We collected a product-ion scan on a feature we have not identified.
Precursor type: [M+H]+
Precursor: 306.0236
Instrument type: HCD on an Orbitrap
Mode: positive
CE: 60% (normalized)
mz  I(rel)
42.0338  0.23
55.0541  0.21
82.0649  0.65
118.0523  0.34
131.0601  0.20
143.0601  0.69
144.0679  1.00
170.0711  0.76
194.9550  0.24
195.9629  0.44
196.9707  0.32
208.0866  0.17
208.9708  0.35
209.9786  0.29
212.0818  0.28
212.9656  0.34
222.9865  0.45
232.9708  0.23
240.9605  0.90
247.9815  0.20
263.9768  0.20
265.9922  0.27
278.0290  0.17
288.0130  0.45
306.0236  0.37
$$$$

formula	C13H12BrN3O
name	10-Bromo-8-cyclopropyl-7,8-dihydropyrido[2',3':4,5]pyrrolo[1,2-a]pyrazin-9(6H)-one
smiles	O=C1c2c(Br)c3ncccc3n2CCN1C1CC1
